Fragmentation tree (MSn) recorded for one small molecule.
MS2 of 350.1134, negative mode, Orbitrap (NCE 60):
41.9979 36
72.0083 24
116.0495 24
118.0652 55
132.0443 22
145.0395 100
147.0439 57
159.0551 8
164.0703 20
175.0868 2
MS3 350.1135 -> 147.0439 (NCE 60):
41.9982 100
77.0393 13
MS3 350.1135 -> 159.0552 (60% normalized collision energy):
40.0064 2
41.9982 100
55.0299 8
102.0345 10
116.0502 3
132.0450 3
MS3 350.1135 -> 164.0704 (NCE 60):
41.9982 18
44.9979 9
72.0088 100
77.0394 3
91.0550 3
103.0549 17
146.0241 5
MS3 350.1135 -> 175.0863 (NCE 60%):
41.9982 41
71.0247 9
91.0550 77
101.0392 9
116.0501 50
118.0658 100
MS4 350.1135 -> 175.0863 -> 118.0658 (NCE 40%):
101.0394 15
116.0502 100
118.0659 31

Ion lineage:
C19H16N3O4- -(C10H9NO3)-> C9H7N2O-
Question: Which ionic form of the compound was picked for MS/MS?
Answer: [M-H]-
Question: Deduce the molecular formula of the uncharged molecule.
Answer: C19H17N3O4
Question: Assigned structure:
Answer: OC(=O)C(Cc1ccccc1)NC(=O)Cn1ncc2ccccc2c1=O
